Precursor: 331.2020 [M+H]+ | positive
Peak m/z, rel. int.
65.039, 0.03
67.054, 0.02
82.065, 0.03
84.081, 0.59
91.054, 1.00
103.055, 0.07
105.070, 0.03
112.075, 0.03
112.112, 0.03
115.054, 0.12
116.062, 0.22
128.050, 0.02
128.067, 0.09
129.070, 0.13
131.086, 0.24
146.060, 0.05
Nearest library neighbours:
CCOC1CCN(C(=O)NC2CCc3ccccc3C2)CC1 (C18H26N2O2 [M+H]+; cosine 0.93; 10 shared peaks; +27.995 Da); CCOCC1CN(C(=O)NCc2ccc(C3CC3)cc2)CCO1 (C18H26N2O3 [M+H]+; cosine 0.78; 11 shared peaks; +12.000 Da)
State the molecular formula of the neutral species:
C19H26N2O3
Annotate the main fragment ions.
131.086 C10H11+; 129.070 C10H9+; 116.062 C9H8+; 91.054 C7H7+; 84.081 C5H10N+
Any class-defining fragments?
91.054 = benzyl/tropylium; 84.081 = tetrahydropyridinium (piperidine type)
Which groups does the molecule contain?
amide, carbamate, benzene ring, piperidine
Assigned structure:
CCOC(=O)N1CCCC(C(=O)NC2CCC2c2ccccc2)C1
Which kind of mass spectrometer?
Bruker timsTOF Pro 2
Energy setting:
60 eV
CCS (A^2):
178.3
